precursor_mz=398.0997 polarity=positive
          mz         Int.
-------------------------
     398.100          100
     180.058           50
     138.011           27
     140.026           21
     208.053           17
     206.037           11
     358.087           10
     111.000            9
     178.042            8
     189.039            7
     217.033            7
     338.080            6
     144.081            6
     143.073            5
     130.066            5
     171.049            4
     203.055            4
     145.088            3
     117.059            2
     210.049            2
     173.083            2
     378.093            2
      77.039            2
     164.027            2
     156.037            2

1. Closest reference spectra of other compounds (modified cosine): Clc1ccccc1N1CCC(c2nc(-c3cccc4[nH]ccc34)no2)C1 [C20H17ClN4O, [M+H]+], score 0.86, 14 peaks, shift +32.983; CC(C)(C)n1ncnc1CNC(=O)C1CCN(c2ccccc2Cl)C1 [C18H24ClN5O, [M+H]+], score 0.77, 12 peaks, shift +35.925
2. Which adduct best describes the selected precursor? [M+H]+
3. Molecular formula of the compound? C17H15ClF3N5O
4. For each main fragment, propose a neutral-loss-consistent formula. 358.087 C17H14ClFN5O+; 217.033 C7H4F3N4O+; 189.039 C6H4F3N4+; 180.058 C10H11ClN+; 178.042 C10H9ClN+; 140.026 C7H7ClN+; 138.011 C7H5ClN+; 111.000 C6H4Cl+
5. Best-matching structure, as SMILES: c1cccc(N2CCC(c3nc(-c4cn(C)nc4C(F)(F)F)no3)C2)c1Cl
6. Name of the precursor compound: 5-[1-(2-chlorophenyl)pyrrolidin-3-yl]-3-[1-methyl-3-(trifluoromethyl)-1H-pyrazol-4-yl]-1,2,4-oxadiazole
7. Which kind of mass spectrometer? Bruker timsTOF Pro 2
8. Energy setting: stepped 20/40/60 eV
9. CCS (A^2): 184.4
